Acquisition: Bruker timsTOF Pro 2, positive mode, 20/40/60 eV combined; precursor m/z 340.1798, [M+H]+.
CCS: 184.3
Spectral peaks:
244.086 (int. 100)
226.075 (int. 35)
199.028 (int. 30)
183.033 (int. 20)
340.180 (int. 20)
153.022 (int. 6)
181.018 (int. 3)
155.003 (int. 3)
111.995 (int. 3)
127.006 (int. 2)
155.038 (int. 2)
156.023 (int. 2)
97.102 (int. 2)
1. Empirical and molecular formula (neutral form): C17H26ClN3O2
2. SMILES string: O=C(c1cnc(NCCOC2CCCCCC2)c(Cl)c1)N(C)C
